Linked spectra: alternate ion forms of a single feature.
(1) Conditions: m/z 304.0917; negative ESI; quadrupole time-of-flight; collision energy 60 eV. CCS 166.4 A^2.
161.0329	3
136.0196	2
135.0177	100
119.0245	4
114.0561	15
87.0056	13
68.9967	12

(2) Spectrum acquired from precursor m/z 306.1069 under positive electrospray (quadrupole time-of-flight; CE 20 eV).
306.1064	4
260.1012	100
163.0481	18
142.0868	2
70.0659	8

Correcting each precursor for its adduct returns 305.0990 from 304.0917 as [M-H]-; 305.0996 from 306.1069 as [M+H]+.
Which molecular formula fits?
C12H14F3N3O3
Which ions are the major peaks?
from the [M+H]+ precursor, 260.1012 C11H13F3N3O+; 163.0481 C6H6F3N2+; 70.0659 C4H8N+
What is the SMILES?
CC(C(=O)N1CCCC1C(=O)O)n1ccc(C(F)(F)F)n1
Annotated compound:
1-{2-[3-(trifluoromethyl)-1H-pyrazol-1-yl]propanoyl}pyrrolidine-2-carboxylic acid
